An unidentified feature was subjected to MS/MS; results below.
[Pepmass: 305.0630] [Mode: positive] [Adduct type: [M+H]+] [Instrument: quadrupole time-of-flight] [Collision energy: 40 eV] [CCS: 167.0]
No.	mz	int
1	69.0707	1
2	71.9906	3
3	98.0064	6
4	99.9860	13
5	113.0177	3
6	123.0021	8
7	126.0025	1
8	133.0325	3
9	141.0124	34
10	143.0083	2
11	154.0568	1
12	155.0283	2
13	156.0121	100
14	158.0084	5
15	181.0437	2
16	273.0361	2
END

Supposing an [M+H]+ ion, M works out to 305.0630 - 1.0073 = 304.0557 Da.
Within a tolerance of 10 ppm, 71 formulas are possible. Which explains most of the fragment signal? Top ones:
C10H14FN4O2PS -0.6 ppm, 100%
C9H10F2N6O2S +1.1 ppm, 100%
C11H14ClFN4OS -1.2 ppm, 99%
C11H16N2O4S2 +1.9 ppm, 100%
C12H9FN6OS +4.8 ppm, 100%
Equal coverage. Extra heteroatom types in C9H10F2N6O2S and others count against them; C11H16N2O4S2 stands (+1.9 ppm, RDBE 5).
Here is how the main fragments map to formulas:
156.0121 C6H6NO2S+, loss of C5H11NO2S
141.0124 C5H5N2OS+, loss of C6H12O3S
123.0021 C5H3N2S+, loss of C6H14O4S
99.9860 C3H2NOS+, loss of C8H15NO3S
98.0064 C4H4NS+, loss of C7H13NO4S
71.9906 C2H2NS+, loss of C9H15NO4S
Candidate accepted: COCc1nc(C(=O)NC2(C)CCS(=O)(=O)C2)cs1, C11H16N2O4S2.
